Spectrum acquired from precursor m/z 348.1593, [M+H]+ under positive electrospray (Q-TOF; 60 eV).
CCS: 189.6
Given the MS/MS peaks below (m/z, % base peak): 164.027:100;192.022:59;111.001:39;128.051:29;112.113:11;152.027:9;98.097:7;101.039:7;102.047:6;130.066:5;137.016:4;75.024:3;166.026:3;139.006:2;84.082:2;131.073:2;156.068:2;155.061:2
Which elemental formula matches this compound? C17H22ClN5O
Please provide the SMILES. Cc1c(C(=O)NCCN2CCCCC2)nnn1-c1cccc(Cl)c1
